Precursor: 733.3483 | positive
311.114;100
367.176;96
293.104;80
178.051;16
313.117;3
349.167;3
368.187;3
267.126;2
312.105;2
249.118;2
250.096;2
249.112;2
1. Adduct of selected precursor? [2M+H]+
2. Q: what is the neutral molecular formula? C20H22N4O3
3. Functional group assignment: amide; carbamate; benzene ring; pyrazole
4. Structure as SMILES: CC(C)(C)OC(=O)NCc1ccc(C(=O)Nc2cccc3cn[nH]c23)cc1
5. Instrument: Bruker timsTOF Pro 2
6. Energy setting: 20/40/60 eV combined
7. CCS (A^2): 269.6
